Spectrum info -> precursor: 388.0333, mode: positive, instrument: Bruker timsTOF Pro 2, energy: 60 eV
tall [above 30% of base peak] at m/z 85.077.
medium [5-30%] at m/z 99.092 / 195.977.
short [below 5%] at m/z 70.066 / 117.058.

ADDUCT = [M+H]+
FORMULA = C14H18BrN3O3S
SMILES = CC1CN(S(=O)(=O)c2cc3c(cc2Br)CCC(=O)N3)CCN1
NAME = 6-bromo-7-[(3-methylpiperazin-1-yl)sulfonyl]-1,2,3,4-tetrahydroquinolin-2-one
